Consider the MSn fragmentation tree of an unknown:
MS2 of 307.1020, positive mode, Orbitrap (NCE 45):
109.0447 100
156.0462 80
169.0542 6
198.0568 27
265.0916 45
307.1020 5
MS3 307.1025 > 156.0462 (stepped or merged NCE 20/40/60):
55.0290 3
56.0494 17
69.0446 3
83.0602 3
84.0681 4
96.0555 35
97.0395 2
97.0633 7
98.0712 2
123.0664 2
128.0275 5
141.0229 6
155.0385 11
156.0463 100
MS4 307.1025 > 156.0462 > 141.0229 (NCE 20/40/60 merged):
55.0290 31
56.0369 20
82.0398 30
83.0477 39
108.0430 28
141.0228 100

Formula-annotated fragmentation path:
C14H16FN4OS+ -(C9H8FO)-> C5H8N4S+ -(CH3)-> C4H5N4S+
Precursor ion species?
[M+H]+
Anyone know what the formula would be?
C14H15FN4OS
Annotation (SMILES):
c1cc(CSc2nnc3n2CCCN3C(C)=O)ccc1F
